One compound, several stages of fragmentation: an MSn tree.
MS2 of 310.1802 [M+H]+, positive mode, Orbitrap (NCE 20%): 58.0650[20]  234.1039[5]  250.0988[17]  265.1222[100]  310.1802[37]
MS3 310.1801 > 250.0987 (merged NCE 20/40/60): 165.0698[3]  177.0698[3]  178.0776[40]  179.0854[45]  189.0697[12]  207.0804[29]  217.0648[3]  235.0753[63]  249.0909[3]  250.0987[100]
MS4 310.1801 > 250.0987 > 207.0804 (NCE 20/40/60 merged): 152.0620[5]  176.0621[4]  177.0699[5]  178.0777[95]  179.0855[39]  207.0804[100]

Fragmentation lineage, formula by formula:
C20H24NO2+ -(C3H10N)-> C17H14O2+ -(C2H3O)-> C15H11O+
Formula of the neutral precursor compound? C20H23NO2
Superclass/class: Alkaloids and derivatives / 6,6a-secoaporphines
To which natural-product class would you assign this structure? Alkaloids > Tyrosine alkaloids > Aporphine alkaloids
Enter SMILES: c12ccccc1ccc1c(CCN(C)C)cc(OC)c(OC)c12
Any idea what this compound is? Atherosperminine
Usual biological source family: Annonaceae
